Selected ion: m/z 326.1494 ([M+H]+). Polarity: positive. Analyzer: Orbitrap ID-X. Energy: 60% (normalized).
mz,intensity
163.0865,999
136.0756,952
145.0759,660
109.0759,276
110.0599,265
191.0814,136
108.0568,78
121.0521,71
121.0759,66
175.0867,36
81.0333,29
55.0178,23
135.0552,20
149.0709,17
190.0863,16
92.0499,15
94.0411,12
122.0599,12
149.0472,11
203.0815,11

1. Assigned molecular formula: C18H19N3O3
2. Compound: 1-(4-methoxyphenyl)-N-(4-methylpyridin-2-yl)-5-oxopyrrolidine-3-carboxamide
3. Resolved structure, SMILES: COc1ccc(N2CC(C(=O)Nc3cc(C)ccn3)CC2=O)cc1
